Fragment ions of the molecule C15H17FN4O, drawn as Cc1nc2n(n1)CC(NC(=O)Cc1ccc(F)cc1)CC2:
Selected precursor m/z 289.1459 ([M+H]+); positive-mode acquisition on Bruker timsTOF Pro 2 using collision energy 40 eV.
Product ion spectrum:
(78.0351, 4.1), (84.0566, 4.0), (95.0614, 4.9), (97.0648, 3.8), (109.0458, 45.3), (110.0722, 9.9), (124.0879, 4.1), (134.0721, 5.5), (136.0880, 100.0), (153.1145, 7.6), (154.0985, 11.7), (289.1459, 5.3)
